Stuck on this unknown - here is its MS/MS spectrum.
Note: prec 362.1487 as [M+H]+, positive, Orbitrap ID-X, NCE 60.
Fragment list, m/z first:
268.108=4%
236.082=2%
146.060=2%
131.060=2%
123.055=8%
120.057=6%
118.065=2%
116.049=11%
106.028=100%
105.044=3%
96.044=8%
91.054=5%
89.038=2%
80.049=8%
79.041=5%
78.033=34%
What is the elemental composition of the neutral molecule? C21H19N3O3. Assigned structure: COc1ccc(C=NNC(=O)c2cccnc2)cc1COc1ccccc1.
